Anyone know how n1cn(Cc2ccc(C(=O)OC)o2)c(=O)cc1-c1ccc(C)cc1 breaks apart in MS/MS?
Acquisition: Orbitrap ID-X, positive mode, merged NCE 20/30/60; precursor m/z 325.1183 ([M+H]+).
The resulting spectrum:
51.023 | 26 [C4H3+]
68.025 | 25 [C4H4O+]
79.017 | 269 [C5H3O+]
83.049 | 96 [C5H7O+]
111.044 | 411 [C6H7O2+]
139.038 | 999 [C7H7O3+]
325.118 | 81 [C18H17N2O4+]
